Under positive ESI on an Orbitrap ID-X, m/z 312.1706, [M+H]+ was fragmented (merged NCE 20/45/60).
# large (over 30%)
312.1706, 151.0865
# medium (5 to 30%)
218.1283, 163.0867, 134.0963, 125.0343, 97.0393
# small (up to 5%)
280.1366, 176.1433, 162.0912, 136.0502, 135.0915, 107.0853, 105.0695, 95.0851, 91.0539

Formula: C18H21N3O2
Smiles: Cc1cccc(NC(=O)Cn2cnc3c(c2=O)CCCC3)c1C
Name: N-(2,3-dimethylphenyl)-2-(4-oxo-3,4,5,6,7,8-hexahydroquinazolin-3-yl)acetamide
